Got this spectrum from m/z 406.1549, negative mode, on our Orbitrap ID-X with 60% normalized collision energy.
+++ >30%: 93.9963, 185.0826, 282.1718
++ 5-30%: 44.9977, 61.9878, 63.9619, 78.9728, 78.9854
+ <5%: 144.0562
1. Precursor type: [M+HCOO]-
2. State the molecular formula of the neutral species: C17H23N5O2S
3. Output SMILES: Cc1nc(NC2CCCC2CNS(C)(=O)=O)cc(-c2ccccn2)n1
